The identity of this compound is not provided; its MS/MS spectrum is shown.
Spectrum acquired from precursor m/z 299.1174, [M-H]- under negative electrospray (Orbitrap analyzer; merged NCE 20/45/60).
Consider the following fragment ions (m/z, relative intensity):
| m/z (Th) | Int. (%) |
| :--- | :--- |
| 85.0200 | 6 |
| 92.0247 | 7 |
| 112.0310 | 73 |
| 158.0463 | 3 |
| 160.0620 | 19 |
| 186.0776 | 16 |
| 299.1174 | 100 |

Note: [M-H]- assumed; M = 299.1174 + 1.0073 = 300.1247 Da.
Neutral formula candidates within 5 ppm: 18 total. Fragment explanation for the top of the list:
C13H13FN8 -0.1 ppm, 96%
C12H20N4O3S -3.1 ppm, 64%
C10H14F2N8O -4.0 ppm, 96%
C12H17FN4O4 +4.3 ppm, 96%
Candidate C13H13FN8 preferred (-0.1 ppm, RDBE 11); candidates such as C10H14F2N8O achieve the same coverage only with more heteroatom kinds.
Main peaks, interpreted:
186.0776 C9H8N5-, loss of C4H4FN3
112.0310 C4H3FN3-, loss of C9H9N5
92.0247 C4H2N3-, loss of C9H10FN5
Which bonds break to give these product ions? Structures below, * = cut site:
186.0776 *CCN(CC*)c1ncnc2nc[nH]c12
112.0310 *N(*)c1ncc(F)cn1
Final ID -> Fc1cnc(N2CCN(c3ncnc4nc[nH]c34)CC2)nc1 | C13H13FN8
